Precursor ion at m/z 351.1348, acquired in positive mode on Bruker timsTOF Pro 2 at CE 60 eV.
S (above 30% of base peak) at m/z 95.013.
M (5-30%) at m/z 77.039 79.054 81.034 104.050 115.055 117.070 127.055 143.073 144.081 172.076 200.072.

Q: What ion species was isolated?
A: [M+H]+
Q: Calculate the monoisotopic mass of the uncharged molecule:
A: 350.1267
Q: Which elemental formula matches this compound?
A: C20H18N2O4
Q: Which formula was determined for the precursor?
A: C20H19N2O4+
Q: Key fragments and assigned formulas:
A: 200.072 C12H10NO2+, 172.076 C11H10NO+, 144.081 C10H10N+, 143.073 C10H9N+, 104.050 C7H6N+, 95.013 C5H3O2+, 79.054 C6H7+, 77.039 C6H5+
Q: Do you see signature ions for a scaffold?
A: 77.039 = phenyl
Q: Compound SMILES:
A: c1(C)ccc(C(=O)Nc2ccc(C)cc2O)cc1NC(=O)c1ccco1
